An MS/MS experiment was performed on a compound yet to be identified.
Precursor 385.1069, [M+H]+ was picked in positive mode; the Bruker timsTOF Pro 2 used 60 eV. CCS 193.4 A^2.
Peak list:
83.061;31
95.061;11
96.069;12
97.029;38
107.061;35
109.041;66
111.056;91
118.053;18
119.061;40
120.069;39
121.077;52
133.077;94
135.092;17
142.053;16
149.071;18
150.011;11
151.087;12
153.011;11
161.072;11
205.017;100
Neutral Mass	384.0989
Formula	C19H17ClN4O3
Rdbe	13
Name	3-(5-chloro-7-methyl-1-benzofuran-2-yl)-5-[(2R,3R)-2-(1-methyl-1H-imidazol-2-yl)oxolan-3-yl]-1,2,4-oxadiazole
Smiles	Cc1cc(Cl)cc2cc(-c3noc(C4CCOC4c4nccn4C)n3)oc12
